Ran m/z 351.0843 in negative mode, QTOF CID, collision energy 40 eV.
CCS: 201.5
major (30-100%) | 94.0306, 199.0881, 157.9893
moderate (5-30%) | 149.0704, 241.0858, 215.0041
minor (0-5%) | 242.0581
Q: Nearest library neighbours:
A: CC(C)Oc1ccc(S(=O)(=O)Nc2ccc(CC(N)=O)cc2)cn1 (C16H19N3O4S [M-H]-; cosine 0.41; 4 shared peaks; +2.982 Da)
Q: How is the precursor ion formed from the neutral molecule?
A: [M-H]-
Q: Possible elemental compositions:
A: C16H20N2O3S2 (+0.1 ppm), C9H17FN8O2S2 (+4.5 ppm), C15H17ClN4O4 (-6.4 ppm), C16H17FN2O4S (+6.4 ppm); 117 CHNOPSFCl formulas within 10 ppm
Q: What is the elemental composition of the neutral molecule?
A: C16H20N2O3S2
Q: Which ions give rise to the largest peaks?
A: 94.0306 C5H4NO-
Q: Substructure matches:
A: amide, sulfonamide, benzene ring, pyrrolidine, thiophene
Q: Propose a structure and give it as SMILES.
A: CCNS(=O)(=O)C1CCN(C(=O)Cc2csc3ccccc23)C1
